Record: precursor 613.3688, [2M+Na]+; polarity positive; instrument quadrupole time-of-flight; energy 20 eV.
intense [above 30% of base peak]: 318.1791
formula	C15H25N3O3
fragments	318.1791 C15H25N3NaO3+
